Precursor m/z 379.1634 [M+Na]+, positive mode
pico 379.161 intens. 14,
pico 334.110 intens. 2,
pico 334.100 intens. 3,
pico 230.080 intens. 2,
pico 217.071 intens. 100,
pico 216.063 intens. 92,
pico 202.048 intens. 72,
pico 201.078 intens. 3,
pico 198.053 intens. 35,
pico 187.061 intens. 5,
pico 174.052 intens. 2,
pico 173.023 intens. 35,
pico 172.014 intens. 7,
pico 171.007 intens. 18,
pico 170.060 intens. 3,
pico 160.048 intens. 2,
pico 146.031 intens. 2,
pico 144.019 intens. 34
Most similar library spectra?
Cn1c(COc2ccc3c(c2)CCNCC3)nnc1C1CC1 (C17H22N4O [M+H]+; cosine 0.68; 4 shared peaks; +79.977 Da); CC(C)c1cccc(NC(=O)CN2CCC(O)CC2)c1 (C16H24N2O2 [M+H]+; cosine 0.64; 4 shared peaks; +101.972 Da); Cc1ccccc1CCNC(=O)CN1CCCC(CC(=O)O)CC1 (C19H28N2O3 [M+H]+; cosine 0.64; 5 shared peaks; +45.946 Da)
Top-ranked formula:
C20H24N2O4
Which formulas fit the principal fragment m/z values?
217.071 C10H12NNaO3+; 216.063 C10H11NNaO3+; 202.048 C9H9NNaO3+; 198.053 C10H9NNaO2+; 187.061 C9H10NNaO2+; 173.023 C10H5O3+; 171.007 C10H3O3+; 144.019 C7H5NaO2+
Anyone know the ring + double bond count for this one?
10
Can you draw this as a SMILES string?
COc1cccc(C(=O)N(C)C)c1OCC(=O)Nc1cccc(C)c1C
Which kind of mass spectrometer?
Bruker timsTOF Pro 2
Which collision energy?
40 eV
Collision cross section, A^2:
193.9
